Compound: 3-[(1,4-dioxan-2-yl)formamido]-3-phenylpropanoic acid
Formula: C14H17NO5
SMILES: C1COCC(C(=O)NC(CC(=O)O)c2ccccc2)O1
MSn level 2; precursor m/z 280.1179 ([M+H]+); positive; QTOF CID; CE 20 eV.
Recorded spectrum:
79.0553 3 C6H7+
87.0448 13 C4H7O2+
106.0657 13 C7H8N+
107.0499 100
131.0499 47 C9H7O+
132.0666 77 C5H10NO3+
149.0605 18 C9H9O2+
192.1022 2 C11H14NO2+
220.0973 77 C12H14NO3+
262.1064 8 C14H16NO4+
Collision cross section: 162.5
